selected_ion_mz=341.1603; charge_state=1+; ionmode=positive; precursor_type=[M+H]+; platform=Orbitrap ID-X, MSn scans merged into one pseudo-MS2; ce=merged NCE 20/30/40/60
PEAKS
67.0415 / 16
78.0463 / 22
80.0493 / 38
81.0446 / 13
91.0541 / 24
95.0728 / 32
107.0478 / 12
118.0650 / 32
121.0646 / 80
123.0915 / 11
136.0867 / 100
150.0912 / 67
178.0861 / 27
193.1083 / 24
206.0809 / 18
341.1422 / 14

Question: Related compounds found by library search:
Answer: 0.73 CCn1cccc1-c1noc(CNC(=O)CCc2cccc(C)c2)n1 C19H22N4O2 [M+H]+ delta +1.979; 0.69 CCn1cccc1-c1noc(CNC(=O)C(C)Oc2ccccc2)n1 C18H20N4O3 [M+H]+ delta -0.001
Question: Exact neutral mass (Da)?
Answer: 340.1535
Question: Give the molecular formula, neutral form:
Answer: C18H20N4O3
Question: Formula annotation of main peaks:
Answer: 193.1083 C9H13N4O+; 178.0861 C10H12NO2+; 150.0912 C9H12NO+; 136.0867 C7H10N3+; 121.0646 C8H9O+; 118.0650 C8H8N+; 95.0728 C6H9N+; 80.0493 C5H6N+
Question: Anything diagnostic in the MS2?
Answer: 121.0646 = methoxybenzyl; 91.0541 = benzyl/tropylium
Question: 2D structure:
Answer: CCn1cccc1-c1noc(CNC(=O)Cc2ccc(OC)cc2)n1
Question: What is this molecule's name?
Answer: N-((3-(1-ethyl-1H-pyrrol-2-yl)-1,2,4-oxadiazol-5-yl)methyl)-2-(4-methoxyphenyl)acetamide
